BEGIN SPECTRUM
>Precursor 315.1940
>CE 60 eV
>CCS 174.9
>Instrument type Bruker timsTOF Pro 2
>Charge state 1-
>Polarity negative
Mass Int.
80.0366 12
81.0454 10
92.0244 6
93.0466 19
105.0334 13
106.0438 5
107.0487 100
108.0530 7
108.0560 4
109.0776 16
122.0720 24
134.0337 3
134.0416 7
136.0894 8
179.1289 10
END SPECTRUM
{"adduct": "[M-H]-", "neutral_mass": "316.2012", "precursor_ion": "C16H23N6O-", "formula": "C16H24N6O", "smiles": "CCCn1cc(C(=O)N2CCN(CC)C(c3ncc[nH]3)C2)cn1"}
